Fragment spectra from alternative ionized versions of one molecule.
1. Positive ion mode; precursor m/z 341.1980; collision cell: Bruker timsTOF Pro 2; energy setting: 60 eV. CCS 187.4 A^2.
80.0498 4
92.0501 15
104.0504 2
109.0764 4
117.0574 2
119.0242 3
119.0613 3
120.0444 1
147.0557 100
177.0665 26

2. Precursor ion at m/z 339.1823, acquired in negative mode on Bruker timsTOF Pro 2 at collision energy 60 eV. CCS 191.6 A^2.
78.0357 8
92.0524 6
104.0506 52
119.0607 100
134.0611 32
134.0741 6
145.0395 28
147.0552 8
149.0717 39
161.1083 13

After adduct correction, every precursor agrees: 340.1907 from 341.1980 as [M+H]+, 340.1896 from 339.1823 as [M-H]-.
formula: C19H24N4O2
fragments: from the [M+H]+ precursor, 177.0665 C9H9N2O2+; 147.0557 C8H7N2O+; 109.0764 C6H9N2+; 92.0501 C6H6N+; 80.0498 C5H6N+
smiles: O=C(Nc1cnc2c(c1)COCC2)N(Cc1ccccn1)CC(C)C
